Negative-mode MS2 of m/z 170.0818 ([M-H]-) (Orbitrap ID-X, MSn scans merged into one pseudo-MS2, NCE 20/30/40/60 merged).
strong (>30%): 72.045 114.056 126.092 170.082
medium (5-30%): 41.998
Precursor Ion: C8H12NO3-
Neutral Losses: CO2 (carbon dioxide) to 126.092
Formula: C8H13NO3
Groups: carboxylic acid; amide; pyrrolidine
Smiles: CCC(=O)N1CCC(C(=O)O)C1
